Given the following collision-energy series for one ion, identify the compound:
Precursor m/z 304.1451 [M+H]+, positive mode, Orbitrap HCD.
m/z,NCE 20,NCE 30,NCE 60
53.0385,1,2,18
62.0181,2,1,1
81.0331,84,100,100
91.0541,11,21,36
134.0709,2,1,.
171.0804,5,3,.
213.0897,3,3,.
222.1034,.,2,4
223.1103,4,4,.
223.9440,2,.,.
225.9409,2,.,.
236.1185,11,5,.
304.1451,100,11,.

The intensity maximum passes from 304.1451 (C19H18N3O+) at low energy to 81.0331 (C5H5O+) at high energy.
Which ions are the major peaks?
236.1185 C15H14N3+; 91.0541 C7H7+; 81.0331 C5H5O+; 53.0385 C4H5+
Molecular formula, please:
C19H17N3O
SMILES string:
c1ccc(Cn2c(NCc3ccco3)nc3ccccc32)cc1
